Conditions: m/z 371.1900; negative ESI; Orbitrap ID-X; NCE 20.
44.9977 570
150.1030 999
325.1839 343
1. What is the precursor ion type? [M+HCOO]-
2. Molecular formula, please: C16H24F2N4O
3. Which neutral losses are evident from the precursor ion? CH2O2 (formic acid from the adduct) to 325.1839
4. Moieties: urea, piperidine, imidazole
5. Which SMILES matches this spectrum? O=C(NCC1CCCCC1(F)F)N1CCC(c2cnc[nH]2)CC1
